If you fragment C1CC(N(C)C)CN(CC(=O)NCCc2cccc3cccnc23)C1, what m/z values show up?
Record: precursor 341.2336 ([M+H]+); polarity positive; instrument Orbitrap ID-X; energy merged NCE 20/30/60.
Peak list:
69.0696 (0.03) [C5H9+]
84.0805 (0.02) [C5H10N+]
96.0806 (0.25) [C6H10N+]
105.0334 (0.02) [C7H5O+]
114.0912 (0.18) [C6H12NO+]
124.0756 (0.12) [C7H10NO+]
126.0548 (0.03)
141.1386 (0.03) [C8H17N2+]
156.0807 (1.00) [C11H10N+]
195.0917 (0.04) [C13H11N2+]
296.1758 (0.51) [C18H22N3O+]
300.1343 (0.02)
341.2330 (0.27) [C20H29N4O+]
